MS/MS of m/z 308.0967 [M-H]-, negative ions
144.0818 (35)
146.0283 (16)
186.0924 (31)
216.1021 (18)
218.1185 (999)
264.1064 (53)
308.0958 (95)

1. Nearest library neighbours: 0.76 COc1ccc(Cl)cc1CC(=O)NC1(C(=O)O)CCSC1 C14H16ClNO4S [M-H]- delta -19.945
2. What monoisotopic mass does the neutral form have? 309.1035
3. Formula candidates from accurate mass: C15H19NO4S (+1.6 ppm), C12H17F2NO6 (+5.1 ppm), C16H20FNS2 (+6.0 ppm), C6H18F3N7S2 (+7.3 ppm), C8H19F3N3O4P (-8.3 ppm); 42 CHNOPSFCl formulas within 10 ppm
4. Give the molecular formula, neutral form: C15H19NO4S
5. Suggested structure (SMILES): C1(NC(=O)CCc2ccccc2OC)(C(=O)O)CCSC1
6. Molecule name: 3-[3-(2-methoxyphenyl)propanamido]thiolane-3-carboxylic acid
7. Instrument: Bruker timsTOF Pro 2
8. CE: 20 eV
9. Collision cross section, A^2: 172.7
